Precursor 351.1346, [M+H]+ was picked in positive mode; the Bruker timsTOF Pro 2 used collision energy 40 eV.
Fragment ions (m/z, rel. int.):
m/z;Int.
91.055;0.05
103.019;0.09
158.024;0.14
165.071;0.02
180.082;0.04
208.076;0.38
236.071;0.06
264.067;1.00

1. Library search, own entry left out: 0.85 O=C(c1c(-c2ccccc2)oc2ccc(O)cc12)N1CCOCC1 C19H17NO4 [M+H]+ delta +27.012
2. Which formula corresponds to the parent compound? C20H18N2O4
3. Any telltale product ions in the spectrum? 91.055 = benzyl/tropylium
4. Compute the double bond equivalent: 13
5. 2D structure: O=C(c1ccc2c(c1)C(=O)N(Cc1ccccc1)C2=O)N1CCOCC1
